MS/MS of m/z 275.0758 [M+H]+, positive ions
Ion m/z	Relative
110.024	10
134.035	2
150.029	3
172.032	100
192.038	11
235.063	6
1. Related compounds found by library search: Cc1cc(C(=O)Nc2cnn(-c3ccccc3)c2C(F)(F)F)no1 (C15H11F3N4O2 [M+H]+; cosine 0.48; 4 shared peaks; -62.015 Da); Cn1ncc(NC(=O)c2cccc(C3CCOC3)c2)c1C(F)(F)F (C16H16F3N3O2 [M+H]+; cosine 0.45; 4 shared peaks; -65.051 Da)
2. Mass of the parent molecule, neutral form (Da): 274.0678
3. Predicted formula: C10H9F3N4O2
4. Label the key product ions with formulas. 235.063 C10H8FN4O2+, 192.038 C6H5F3N3O+, 172.032 C6H4F2N3O+, 110.024 C5H4NO2+
5. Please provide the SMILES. Cc1cc(C(=O)Nc2cn(C)nc2C(F)(F)F)no1
6. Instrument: Bruker timsTOF Pro 2
7. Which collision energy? 40 eV
8. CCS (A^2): 157.4
